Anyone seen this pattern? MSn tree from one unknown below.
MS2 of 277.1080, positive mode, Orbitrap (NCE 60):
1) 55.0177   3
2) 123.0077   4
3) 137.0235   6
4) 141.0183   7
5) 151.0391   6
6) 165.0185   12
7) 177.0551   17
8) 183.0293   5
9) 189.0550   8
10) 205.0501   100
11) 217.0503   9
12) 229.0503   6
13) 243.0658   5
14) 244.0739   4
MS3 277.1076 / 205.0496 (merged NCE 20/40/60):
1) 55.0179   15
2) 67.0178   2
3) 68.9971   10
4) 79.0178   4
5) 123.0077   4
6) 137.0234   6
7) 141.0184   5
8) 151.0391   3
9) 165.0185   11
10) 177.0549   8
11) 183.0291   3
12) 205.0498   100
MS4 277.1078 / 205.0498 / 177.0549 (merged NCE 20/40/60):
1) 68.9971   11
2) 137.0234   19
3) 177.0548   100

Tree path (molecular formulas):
C15H17O5+, minus C4H8O gives C11H9O4+, minus CO gives C10H9O3+
Note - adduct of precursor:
[M+H]+
State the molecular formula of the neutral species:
C15H16O5
Which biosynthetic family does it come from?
Polyketides; Chromanes; Chromones
Name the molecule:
Visammiol
Which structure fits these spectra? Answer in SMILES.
Cc1cc(=O)c2c(O)c3c(cc2o1)OC(C(C)(C)O)C3
From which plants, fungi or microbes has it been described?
Ammi visnaga, Angelica lucida, Angelica japonica, Angelica gmelinii
